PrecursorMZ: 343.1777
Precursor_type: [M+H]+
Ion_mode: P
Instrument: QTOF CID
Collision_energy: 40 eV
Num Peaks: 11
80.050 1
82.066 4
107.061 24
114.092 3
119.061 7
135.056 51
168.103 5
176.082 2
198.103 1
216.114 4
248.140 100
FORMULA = C18H22N4O3
SMILES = COC1CC(COc2cccnc2)N(C(=O)CCc2ccncn2)C1
NAME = 1-[(2S,4R)-4-methoxy-2-[(pyridin-3-yloxy)methyl]pyrrolidin-1-yl]-3-(pyrimidin-4-yl)propan-1-one
